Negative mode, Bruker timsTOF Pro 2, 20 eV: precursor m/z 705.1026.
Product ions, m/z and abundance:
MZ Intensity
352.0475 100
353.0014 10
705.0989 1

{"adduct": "[2M-H]-", "formula": "C13H14F3NO5S", "rdbe": "6"}
